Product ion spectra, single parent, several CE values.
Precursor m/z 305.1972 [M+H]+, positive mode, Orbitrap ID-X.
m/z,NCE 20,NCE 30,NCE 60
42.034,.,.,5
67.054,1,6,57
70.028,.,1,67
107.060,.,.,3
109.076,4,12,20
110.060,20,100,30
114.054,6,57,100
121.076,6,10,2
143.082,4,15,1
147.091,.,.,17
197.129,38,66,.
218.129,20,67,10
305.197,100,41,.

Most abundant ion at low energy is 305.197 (C16H25N4O2+); at high energy it is 114.054 (C5H8NO2+).
Assigned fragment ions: 218.129 C12H16N3O+; 197.129 C10H17N2O2+; 147.091 C9H11N2+; 143.082 C6H11N2O2+; 114.054 C5H8NO2+; 110.060 C6H8NO+; 109.076 C6H9N2+; 70.028 C3H4NO+
Q: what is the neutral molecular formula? C16H24N4O2
What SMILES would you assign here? CN(c1ccccn1)C1CCN(C(=O)N2CCOCC2)CC1
